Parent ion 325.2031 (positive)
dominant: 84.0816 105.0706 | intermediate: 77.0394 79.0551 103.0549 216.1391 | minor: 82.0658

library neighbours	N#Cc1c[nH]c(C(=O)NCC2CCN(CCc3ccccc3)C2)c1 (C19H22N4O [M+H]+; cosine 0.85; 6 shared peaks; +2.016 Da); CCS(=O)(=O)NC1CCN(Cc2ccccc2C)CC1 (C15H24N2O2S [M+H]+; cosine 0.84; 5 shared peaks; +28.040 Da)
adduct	[M+H]+
formula	C19H24N4O
fragments	105.0706 C8H9+; 84.0816 C5H10N+; 79.0551 C6H7+
groups	amide; benzene ring; pyrrolidine
smiles	Cc1ccccc1CC(=O)N1CCCC1Cn1cc(C2CC2)nn1
instrument	Bruker timsTOF Pro 2
collision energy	60 eV
ccs	169.8
